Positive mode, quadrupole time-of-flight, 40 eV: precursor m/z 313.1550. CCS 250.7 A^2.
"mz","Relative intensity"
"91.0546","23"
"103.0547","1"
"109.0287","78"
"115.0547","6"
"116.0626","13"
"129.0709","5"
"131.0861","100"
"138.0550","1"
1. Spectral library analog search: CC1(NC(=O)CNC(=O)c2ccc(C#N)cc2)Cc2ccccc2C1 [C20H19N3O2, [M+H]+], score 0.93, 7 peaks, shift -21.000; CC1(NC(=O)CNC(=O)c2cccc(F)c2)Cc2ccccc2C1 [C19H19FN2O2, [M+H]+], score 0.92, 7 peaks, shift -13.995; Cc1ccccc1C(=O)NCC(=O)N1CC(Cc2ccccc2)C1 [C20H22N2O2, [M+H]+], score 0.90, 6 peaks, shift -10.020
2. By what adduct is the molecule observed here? [M+H]+
3. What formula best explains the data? C18H20N2O3
4. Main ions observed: 131.0861 C10H11+; 116.0626 C9H8+; 115.0547 C9H7+; 109.0287 C6H5O2+; 91.0546 C7H7+
5. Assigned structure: Cc1occc1C(=O)NCC(=O)NCc1ccc(C2CC2)cc1
6. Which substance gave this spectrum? N-[(4-cyclopropylphenyl)methyl]-2-[(2-methylfuran-3-yl)formamido]acetamide
